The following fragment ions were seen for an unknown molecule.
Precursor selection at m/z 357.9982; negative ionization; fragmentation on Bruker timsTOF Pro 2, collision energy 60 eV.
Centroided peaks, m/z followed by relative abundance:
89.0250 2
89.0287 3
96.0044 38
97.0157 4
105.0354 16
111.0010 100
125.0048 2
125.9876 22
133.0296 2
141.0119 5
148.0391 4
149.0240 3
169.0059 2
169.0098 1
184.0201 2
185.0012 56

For [M-H]- the neutral molecule weighs 357.9982 + 1.0073 = 359.0055.
There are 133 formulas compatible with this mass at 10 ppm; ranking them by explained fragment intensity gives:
C14H14ClNO4S2 +0.6 ppm, 100%
C9H11F2N3O6S2 -0.7 ppm, 100%
C13H14NO5PS2 +1.0 ppm, 100%
C11H9N3O9S -1.3 ppm, 100%
C12H10FN3O5S2 +2.5 ppm, 100%
Tie-break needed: C14H14ClNO4S2 = C11H9N3O9S on fragment coverage. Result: C14H14ClNO4S2 (+0.6 ppm, RDBE 8).
Going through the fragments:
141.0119 C7H6ClO-, loss of C7H7NO3S2
111.0010 C6H4Cl-, loss of C8H9NO4S2
105.0354 C7H5O-, loss of C7H8ClNO3S2
96.0044 C5H4S-, loss of C9H9ClNO4S
Everything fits COC(=O)c1ccc(S(=O)(=O)NCCc2cccs2)cc1Cl, a C14H14ClNO4S2 molecule.
